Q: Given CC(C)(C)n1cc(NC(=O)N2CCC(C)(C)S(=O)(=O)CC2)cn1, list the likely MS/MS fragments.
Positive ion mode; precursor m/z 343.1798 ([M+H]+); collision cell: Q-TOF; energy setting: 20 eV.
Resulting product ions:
strong (>30%): 178.0902 287.1179 343.1805
medium (5-30%): 204.0695
weak (<5%): 122.0275
